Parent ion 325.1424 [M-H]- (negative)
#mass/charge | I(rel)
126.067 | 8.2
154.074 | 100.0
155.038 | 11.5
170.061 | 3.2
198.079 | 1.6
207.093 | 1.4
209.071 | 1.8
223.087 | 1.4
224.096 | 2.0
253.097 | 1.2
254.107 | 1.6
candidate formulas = C16H18N6O2 (+1.7 ppm), C14H28FO3PS (+4.9 ppm), C13H24F2N2O3S (+6.5 ppm), C16H20F6 (+8.5 ppm); 47 CHNOPSFCl formulas within 10 ppm
formula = C16H18N6O2
fragments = 170.061 C11H8NO-, 154.074 C5H8N5O-, 126.067 C5H8N3O-
smiles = Cn1cc(CC(=O)N2CCOC(c3nnn[nH]3)C2)c2ccccc21
name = 2-(1-methyl-1H-indol-3-yl)-1-[2-(1H-1,2,3,4-tetrazol-5-yl)morpholin-4-yl]ethan-1-one
instrument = Bruker timsTOF Pro 2
collision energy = 40 eV
ccs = 174.9
